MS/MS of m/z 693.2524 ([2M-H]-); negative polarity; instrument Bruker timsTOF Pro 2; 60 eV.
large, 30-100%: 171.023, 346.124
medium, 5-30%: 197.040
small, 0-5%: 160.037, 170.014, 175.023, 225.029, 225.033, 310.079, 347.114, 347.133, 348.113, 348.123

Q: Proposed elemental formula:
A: C17H21N3O3S
Q: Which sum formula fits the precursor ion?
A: C34H41N6O6S2-
Q: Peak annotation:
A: 225.033 C9H9N2O3S-, 171.023 C6H7N2O2S-
Q: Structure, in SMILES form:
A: C(C)(Nc1cc(C)ccc1C)C(=O)Nc1cccc(S(N)(=O)=O)c1
Q: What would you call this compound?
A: 2-[(2,5-dimethylphenyl)amino]-N-(3-sulfamoylphenyl)propanamide
